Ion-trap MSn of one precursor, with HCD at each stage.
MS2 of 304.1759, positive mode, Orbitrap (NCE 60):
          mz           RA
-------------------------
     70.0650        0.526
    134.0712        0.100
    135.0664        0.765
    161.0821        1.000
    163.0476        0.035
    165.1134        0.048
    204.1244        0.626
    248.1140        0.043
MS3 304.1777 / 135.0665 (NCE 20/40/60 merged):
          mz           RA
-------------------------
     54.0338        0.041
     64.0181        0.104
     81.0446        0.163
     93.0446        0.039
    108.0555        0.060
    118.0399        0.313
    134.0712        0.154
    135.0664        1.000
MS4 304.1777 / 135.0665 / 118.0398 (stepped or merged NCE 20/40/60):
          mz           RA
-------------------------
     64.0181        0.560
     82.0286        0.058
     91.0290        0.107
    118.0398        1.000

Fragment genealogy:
C15H22N5O2+, minus C9H15NO2 gives C6H7N4+, minus H3N gives C6H4N3+
Adduct: [M+H]+
Formula: C15H21N5O2
Smiles: CC(C)(C)OC(=O)N1CCN(c2ncnc3cc[nH]c23)CC1
